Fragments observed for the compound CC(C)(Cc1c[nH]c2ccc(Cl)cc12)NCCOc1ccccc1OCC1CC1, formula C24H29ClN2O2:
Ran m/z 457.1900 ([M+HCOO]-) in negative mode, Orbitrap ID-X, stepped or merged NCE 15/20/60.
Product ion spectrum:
44.9977=20
108.0213=373
163.0190=65
163.0760=45 C10H11O2-
204.0578=31 C12H11ClN-
247.0999=89 C14H16ClN2-
411.1825=999 C24H28ClN2O2-
